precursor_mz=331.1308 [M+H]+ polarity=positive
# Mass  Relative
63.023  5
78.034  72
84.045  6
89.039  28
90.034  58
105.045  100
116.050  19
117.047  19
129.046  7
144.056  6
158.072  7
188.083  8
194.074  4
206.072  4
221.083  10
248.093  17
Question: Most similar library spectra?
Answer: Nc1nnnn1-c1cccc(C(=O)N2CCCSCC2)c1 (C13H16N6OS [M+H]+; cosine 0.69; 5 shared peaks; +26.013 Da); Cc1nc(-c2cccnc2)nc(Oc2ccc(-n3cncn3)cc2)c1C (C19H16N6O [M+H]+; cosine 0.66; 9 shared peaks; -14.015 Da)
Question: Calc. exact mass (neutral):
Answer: 330.1229
Question: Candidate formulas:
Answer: C9H23ClN6O3S (-1.7 ppm), C18H14N6O (+1.9 ppm), C17H21F3OS (-9.1 ppm); 63 CHNOPSFCl formulas within 10 ppm
Question: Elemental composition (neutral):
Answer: C18H14N6O
Question: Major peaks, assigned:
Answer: 188.083 C10H10N3O+, 158.072 C9H8N3+, 144.056 C8H6N3+, 129.046 C8H5N2+, 78.034 C5H4N+, 63.023 C5H3+
Question: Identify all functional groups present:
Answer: benzene ring; pyridine; pyrimidine
Question: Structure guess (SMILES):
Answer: Cc1cc(Oc2ccc(-n3cncn3)cc2)nc(-c2ccccn2)n1
Question: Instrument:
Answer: Bruker timsTOF Pro 2
Question: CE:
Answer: 60 eV
Question: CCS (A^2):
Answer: 181.7
